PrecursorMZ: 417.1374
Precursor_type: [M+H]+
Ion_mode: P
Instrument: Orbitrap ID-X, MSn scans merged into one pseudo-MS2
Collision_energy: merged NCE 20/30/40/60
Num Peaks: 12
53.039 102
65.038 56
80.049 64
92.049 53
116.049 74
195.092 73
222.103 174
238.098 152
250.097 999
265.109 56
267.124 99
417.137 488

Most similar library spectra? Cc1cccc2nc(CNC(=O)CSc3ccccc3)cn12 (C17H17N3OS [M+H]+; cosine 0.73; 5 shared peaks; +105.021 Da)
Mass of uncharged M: 416.1307
Formula: C23H20N4O2S
For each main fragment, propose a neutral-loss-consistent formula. 267.124 C15H15N4O+, 265.109 C15H13N4O+, 250.097 C15H12N3O+, 238.098 C14H12N3O+, 222.103 C14H12N3+, 80.049 C5H6N+
Does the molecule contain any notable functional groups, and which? amide; thioether; benzene ring; pyrazole; pyrimidine
Proposed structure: O=C(CSc1ccccc1)N1CCc2nc3cc(-c4ccccc4)[nH]n3c(=O)c2C1
